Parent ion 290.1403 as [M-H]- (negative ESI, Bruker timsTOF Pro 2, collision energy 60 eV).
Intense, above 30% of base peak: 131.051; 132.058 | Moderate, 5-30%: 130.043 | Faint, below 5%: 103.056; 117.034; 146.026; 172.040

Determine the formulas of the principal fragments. 132.058 C9H8O-; 131.051 C9H7O-; 130.043 C9H6O-. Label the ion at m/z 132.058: C9H8O-. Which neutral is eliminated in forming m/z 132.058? C7H12NO3. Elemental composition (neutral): C16H21NO4. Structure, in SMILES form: C(C)CCN1C(=O)CC(C(=O)O)C1c1ccc(OC)cc1.
